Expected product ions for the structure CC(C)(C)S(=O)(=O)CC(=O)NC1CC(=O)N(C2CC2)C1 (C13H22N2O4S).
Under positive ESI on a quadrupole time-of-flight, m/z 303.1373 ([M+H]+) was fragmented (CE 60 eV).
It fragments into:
**intense (over 30%)** 96.081
**moderate (5 to 30%)** 67.043	68.051	80.050	82.066	83.037	84.045	94.030	94.065	112.040	124.076
**faint (up to 5%)** 69.070	79.055	81.058	82.029	96.045
